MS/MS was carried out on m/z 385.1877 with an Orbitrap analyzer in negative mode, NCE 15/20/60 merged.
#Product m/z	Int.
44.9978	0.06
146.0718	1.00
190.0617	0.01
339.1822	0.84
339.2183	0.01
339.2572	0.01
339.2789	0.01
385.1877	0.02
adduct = [M+HCOO]-
fragments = 339.1822 C19H23N4O2-; 146.0718 C8H8N3-
formula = C19H24N4O2
groups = urea; pyridine; imidazole
smiles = Cc1cc(NC(=O)NC2C3CCOC3C23CCCC3)cn2ccnc12
